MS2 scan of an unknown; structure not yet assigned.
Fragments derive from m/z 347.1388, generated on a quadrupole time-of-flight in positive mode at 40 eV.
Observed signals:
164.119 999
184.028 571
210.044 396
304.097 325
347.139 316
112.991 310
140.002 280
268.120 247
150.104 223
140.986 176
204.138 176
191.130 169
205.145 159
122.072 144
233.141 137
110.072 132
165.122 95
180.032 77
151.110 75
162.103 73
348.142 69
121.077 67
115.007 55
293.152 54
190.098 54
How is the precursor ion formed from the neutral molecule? [M+H]+
Top-ranked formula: C16H19ClN6O
2D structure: CC1(c2cc(N3CCN(C(=O)c4ncncc4Cl)CC3)[nH]n2)CC1
